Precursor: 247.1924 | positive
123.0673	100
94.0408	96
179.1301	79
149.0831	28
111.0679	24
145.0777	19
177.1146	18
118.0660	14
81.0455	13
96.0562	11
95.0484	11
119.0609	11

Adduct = [M+H]+
Formula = C14H22N4
Groups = piperidine; pyrimidine
Smiles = C1CCCN(c2ccnc(NC3CCCC3)n2)C1
Instrument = Bruker timsTOF Pro 2
Collision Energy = 60 eV
Ccs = 162.8
